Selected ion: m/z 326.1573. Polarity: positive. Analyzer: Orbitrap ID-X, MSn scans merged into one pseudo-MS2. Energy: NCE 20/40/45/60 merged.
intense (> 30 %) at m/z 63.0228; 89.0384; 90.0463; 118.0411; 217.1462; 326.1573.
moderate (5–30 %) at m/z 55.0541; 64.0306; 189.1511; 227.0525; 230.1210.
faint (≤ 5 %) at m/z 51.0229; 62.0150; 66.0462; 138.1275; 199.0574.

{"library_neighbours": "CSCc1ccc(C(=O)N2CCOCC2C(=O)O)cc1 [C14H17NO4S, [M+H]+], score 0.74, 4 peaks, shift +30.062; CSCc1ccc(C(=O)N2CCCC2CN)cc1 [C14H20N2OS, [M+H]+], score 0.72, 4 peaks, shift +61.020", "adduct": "[M+H]+", "formula": "C20H23NOS", "precursor_ion": "C20H24NOS+", "fragments": "217.1462 C14H19NO+; 118.0411 C8H6O+; 90.0463 C7H6+", "class": "Benzene and substituted derivatives / Benzoic acids and derivatives", "smiles": "c1(CSc2ccccc2)ccc(C(=O)N2CCCCCC2)cc1"}
